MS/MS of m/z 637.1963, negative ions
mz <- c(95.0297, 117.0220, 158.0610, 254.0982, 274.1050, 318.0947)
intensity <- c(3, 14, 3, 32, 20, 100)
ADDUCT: [2M-H]-
FORMULA: C17H15F2NO3
FRAGMENTS: 318.0947 C17H14F2NO3-; 274.1050 C16H14F2NO-; 254.0982 C16H13FNO-; 158.0610 C10H8NO-; 117.0220 C7H3NO-
SMILES: O=C(O)c1ccc(C(=O)NCCCc2cccc(F)c2)c(F)c1
INSTRUMENT: Bruker timsTOF Pro 2
COLLISION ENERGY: 20/40/60 eV combined
CCS: 251.2
